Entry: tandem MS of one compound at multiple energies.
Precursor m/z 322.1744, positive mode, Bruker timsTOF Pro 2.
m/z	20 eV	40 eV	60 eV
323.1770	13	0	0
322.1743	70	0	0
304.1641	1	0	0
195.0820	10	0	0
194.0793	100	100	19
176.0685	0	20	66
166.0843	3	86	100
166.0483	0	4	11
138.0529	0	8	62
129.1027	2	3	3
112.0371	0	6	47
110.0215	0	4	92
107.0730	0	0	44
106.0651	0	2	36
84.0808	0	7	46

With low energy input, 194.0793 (C8H11F3NO+) is the prominent product ion; with high energy input, 166.0843 (C7H11F3N+) is.
Precursor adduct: [M+H]+
Identify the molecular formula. C14H22F3N3O2
Report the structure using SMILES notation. O=C1NCCCCC1NC(=O)C1CCN(CC(F)(F)F)CC1
Which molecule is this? N-(2-oxoazepan-3-yl)-1-(2,2,2-trifluoroethyl)piperidine-4-carboxamide
